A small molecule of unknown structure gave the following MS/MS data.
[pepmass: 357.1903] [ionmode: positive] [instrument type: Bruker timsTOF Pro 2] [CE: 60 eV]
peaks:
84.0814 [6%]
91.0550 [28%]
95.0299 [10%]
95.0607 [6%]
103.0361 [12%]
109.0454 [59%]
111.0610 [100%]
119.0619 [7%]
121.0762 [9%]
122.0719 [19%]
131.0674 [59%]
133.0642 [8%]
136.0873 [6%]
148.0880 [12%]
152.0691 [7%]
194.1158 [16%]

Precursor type [M+H]+; M(neutral) = 357.1903 - 1.0073 = 356.1830 Da.
Accurate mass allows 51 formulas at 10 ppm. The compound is C17H23F3N4O (+1.8 ppm, 7 rings plus double bonds).
Breaking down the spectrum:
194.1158 C9H15F3N+, loss of C8H9N3O
152.0691 C6H9F3N+, loss of C11H15N3O
136.0873 C7H10N3+, loss of C10H14F3NO
131.0674 C7H9F2+, loss of C10H15FN4O
121.0762 C7H9N2+, loss of C10H15F3N2O
111.0610 C7H8F+, loss of C10H16F2N4O
109.0454 C7H6F+, loss of C10H18F2N4O
103.0361 C5H5F2+, loss of C12H19FN4O
95.0607 C5H7N2+, loss of C12H17F3N2O
Q: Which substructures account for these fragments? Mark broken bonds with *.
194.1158 *CN(C)C1CCCCC1C(F)(F)F
95.0607 *c1cnn(C)c1C
This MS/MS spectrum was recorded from Cc1c(-c2cc(CN(C)C3CCCCC3C(F)(F)F)on2)cnn1C, which has the formula C17H23F3N4O.
